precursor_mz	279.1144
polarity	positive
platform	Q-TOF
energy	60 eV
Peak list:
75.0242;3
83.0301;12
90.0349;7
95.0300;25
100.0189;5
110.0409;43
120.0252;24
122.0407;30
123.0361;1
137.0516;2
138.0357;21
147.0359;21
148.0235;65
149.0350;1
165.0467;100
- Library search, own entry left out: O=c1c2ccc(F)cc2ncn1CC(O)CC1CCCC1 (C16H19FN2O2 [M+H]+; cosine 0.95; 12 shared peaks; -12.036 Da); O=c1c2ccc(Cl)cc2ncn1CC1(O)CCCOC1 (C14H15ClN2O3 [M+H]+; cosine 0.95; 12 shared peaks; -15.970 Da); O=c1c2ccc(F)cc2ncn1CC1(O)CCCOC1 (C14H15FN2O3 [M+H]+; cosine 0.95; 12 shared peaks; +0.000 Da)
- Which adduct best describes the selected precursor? [M+H]+
- Based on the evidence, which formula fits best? C14H15FN2O3
- What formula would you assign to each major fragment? 165.0467 C8H6FN2O+; 147.0359 C8H4FN2+
- Structure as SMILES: n1(CC2(O)CCCOC2)cnc2ccc(F)cc2c1=O
